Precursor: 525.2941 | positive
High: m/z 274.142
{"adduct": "[2M+Na]+", "formula": "C14H21NO3", "instrument": "Bruker timsTOF Pro 2", "collision_energy": "20/40/60 eV combined", "ccs": "236.5"}
